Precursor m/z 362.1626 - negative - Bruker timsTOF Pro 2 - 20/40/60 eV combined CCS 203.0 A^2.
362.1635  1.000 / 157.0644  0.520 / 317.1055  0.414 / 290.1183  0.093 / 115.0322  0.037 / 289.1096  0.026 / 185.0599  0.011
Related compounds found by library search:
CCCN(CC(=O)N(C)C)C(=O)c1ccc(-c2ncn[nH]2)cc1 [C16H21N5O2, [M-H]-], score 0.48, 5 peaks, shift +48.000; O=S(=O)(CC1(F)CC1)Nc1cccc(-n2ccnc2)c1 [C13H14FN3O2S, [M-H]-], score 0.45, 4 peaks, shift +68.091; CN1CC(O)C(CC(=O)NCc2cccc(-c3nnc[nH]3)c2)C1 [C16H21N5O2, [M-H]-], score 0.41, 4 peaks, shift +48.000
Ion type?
[M-H]-
What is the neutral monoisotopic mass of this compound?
363.1695
Formulas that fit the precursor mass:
C13H26F4N3O2P (0.0 ppm), C17H30FNO2S2 (-0.9 ppm), C20H21N5O2 (+1.0 ppm), C12H25N7O4S (+2.8 ppm); 56 CHNOPSFCl formulas within 10 ppm
What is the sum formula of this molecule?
C20H21N5O2
Q: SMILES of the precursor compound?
Cc1nnc(-c2ccc(C(=O)Nc3ccc(CC(=O)N(C)C)cc3)cc2)[nH]1
